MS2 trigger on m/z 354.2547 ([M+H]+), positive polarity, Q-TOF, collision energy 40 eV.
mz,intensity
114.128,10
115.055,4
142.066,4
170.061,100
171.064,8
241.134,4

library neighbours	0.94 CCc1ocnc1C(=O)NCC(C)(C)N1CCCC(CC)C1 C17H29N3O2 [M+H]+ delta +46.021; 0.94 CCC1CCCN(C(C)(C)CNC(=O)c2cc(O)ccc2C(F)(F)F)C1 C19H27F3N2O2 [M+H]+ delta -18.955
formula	C22H31N3O
fragments	241.134 C15H17N2O+; 170.061 C11H8NO+; 142.066 C10H8N+; 115.055 C9H7+; 114.128 C7H16N+
smiles	CCC1CCCN(C(C)(C)CNC(=O)c2ccc(C3(C#N)CC3)cc2)C1
